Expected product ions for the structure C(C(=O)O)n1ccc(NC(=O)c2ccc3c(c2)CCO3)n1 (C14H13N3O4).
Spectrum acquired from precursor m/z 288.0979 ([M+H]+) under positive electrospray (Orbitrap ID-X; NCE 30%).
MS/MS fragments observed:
(121.065 : 29) [C8H9O+] (122.035 : 19) [C5H4N3O+] (147.044 : 100) [C9H7O2+] (168.040 : 26) [C6H6N3O3+]
(242.093 : 5) [C13H12N3O2+] (270.087 : 39) [C14H12N3O3+] (288.098 : 17) [C14H14N3O4+]
